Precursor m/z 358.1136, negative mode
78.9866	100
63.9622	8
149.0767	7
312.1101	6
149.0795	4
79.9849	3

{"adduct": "[M+HCOO]-", "formula": "C15H20FNO3S", "rdbe": "6", "smiles": "c1cc(C2(C(=O)NCCCS(C)(=O)=O)CCC2)ccc1F", "instrument": "Bruker timsTOF Pro 2", "collision_energy": "40 eV", "ccs": "178.2"}
